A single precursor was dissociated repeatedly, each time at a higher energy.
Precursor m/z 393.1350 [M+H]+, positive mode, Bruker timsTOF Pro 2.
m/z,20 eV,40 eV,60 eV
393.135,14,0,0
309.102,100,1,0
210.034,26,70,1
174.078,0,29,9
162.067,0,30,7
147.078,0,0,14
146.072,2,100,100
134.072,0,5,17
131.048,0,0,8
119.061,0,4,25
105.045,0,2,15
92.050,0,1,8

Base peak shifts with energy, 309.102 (C13H17N4O3S+) first, then 146.072 (C8H8N3+) at the top of the ramp.
{"fragments": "309.102 C13H17N4O3S+; 162.067 C8H8N3O+; 146.072 C8H8N3+; 134.072 C7H8N3+; 119.061 C7H7N2+; 105.045 C6H5N2+", "formula": "C16H20N6O4S", "smiles": "S(=O)(=O)(c1cnc2c(c1)c(C)nn2C)N1CC(OC)CC1c1nc(C)no1"}
